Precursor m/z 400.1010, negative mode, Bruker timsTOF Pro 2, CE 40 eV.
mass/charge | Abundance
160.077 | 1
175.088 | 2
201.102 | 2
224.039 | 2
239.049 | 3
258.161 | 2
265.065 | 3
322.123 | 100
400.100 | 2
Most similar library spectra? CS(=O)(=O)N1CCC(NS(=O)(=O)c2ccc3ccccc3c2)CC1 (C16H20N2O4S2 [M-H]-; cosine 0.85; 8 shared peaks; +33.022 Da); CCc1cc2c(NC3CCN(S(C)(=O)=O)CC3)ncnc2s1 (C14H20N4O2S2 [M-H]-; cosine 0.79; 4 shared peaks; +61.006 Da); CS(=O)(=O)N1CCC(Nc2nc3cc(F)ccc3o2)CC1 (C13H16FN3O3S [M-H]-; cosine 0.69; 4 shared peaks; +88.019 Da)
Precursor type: [M-H]-
Neutral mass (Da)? 401.1079
Identify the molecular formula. C16H23N3O5S2
To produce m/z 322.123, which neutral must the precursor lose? CH2O2S
In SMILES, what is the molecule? C1(NS(=O)(=O)c2ccc(N3CCCC3=O)cc2)CCN(S(C)(=O)=O)CC1
